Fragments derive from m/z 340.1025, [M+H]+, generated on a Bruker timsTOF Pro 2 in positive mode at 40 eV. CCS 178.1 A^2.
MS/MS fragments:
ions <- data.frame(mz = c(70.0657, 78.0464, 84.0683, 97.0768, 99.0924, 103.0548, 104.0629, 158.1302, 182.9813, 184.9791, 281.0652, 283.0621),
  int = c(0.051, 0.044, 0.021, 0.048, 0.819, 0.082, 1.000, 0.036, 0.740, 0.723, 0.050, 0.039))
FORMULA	C15H22BrN3O
NAME	3-{4-[1-(4-bromophenyl)ethyl]piperazin-1-yl}propanamide
SMILES	C1CN(CCC(N)=O)CCN1C(C)c1ccc(Br)cc1
